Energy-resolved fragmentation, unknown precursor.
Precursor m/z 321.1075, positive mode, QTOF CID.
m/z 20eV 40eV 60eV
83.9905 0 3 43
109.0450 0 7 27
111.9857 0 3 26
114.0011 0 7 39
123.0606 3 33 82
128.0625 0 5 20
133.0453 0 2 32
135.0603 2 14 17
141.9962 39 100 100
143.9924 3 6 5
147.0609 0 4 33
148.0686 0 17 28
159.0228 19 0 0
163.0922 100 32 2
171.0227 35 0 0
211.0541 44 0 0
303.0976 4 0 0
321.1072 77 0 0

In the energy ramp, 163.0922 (C11H12F+) starts as the base peak and 141.9962 (C5H4NO2S+) ends as it.
Adduct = [M+H]+
Fragments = 211.0541 C9H11N2O2S+; 163.0922 C11H12F+; 148.0686 C10H9F+; 147.0609 C10H8F+; 141.9962 C5H4NO2S+; 135.0603 C9H8F+; 133.0453 C9H6F+; 128.0625 C10H8+
Formula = C16H17FN2O2S
Smiles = Cc1cc(F)ccc1C1CCCN1C(=O)c1csc(CO)n1
